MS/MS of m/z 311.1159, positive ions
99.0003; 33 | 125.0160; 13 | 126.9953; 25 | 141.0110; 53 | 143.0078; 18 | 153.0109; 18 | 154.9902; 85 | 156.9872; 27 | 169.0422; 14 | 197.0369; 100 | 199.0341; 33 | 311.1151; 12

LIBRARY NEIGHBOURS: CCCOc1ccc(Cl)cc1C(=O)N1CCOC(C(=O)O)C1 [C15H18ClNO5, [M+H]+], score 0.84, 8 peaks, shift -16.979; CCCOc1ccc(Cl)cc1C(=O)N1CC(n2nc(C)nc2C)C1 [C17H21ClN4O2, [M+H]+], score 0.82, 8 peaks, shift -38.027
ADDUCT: [M+H]+
NEUTRAL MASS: 310.1084
CANDIDATE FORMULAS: C15H19ClN2O3 (+0.7 ppm), C14H19N2O4P (+1.2 ppm), C13H23FO3S2 (+4.4 ppm), C13H24ClO4P (-4.7 ppm); 44 CHNOPSFCl formulas within 10 ppm
FORMULA: C15H19ClN2O3
DIAGNOSTIC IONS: 125.0160 = chlorobenzyl
SMILES: CCCOc1ccc(Cl)cc1C(=O)NCC1CCC(=O)N1
INSTRUMENT: Bruker timsTOF Pro 2
COLLISION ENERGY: 20/40/60 eV combined
CCS: 178.0
